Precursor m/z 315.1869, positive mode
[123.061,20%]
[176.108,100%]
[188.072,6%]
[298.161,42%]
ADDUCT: [M+H]+
FORMULA: C19H23FN2O
RDBE: 9
SMILES: CC(c1ccc(F)cc1)N(C)C(=O)CCC(N)c1ccccc1
INSTRUMENT: Bruker timsTOF Pro 2
COLLISION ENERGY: 20 eV
CCS: 179.6
